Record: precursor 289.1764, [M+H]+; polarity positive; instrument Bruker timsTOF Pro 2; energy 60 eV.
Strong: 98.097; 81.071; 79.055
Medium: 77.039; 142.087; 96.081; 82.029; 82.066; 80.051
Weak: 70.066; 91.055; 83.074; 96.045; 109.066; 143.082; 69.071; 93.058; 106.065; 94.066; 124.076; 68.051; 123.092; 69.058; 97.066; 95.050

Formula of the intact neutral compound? C13H24N2O5
Enter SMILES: COCC(COC)NC(=O)N1CC(C)CC(C(=O)O)C1
